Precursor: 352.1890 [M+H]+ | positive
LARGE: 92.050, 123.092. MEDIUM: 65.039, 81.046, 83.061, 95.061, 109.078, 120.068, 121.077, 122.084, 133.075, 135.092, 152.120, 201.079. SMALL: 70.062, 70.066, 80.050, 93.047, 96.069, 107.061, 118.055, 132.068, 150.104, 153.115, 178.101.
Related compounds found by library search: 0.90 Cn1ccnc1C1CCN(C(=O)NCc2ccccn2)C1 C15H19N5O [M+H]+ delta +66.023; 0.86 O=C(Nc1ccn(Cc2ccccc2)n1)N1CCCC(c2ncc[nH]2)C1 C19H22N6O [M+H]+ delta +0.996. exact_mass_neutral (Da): 351.1808. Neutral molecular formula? C18H21N7O. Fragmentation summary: 152.120 C8H14N3+, 135.092 C8H11N2+, 123.092 C7H11N2+, 122.084 C7H10N2+, 120.068 C7H8N2+, 95.061 C5H7N2+, 92.050 C6H6N+, 83.061 C4H7N2+. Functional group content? urea, pyridine, pyrrolidine, imidazole, pyrazole. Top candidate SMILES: O=C(Nc1ccn(Cc2ccncc2)n1)N1CCC(c2nccn2C)C1. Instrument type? Bruker timsTOF Pro 2. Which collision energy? 60 eV. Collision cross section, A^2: 252.4.
